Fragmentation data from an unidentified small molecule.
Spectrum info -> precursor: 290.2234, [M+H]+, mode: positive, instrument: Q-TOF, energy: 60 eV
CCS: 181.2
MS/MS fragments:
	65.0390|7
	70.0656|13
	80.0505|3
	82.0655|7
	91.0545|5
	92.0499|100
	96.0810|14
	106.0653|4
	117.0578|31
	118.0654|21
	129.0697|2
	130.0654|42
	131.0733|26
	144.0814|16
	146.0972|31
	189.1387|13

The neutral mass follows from [M+H]+ as 290.2234 - 1.0073 = 289.2161 Da.
My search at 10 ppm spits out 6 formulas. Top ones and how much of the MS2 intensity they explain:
C14H28FN3O2 -1.5 ppm, 11%
C17H27N3O +2.5 ppm, 100%
C15H32NO2P -3.3 ppm, 10%
C10H24FN9 +7.8 ppm, 34%
C17H27N3O is favoured by the fragmentation data (+2.5 ppm; RDBE 6).
Which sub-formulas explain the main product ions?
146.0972 C10H12N+, loss of C7H16N2O
144.0814 C10H10N+, loss of C7H18N2O
131.0733 C9H9N+, loss of C8H19N2O
130.0654 C9H8N+, loss of C8H20N2O
118.0654 C8H8N+, loss of C9H20N2O
117.0578 C8H7N+, loss of C9H21N2O
96.0810 C6H10N+, loss of C11H18N2O
92.0499 C6H6N+, loss of C11H22N2O
70.0656 C4H8N+, loss of C13H20N2O
The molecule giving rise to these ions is CCC(C)NC(=O)CN1CCC(Cc2cccnc2)CC1 (C17H27N3O).
